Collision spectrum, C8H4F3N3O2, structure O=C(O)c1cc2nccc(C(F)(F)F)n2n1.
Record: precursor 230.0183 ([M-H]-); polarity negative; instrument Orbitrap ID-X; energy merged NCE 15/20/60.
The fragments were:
strong (>30%): 186.0281 [C7H3F3N3-]
medium (5-30%): 65.0140 68.9952 [CF3-] 116.0249 [C6H2N3-]
weak (<5%): 89.0140
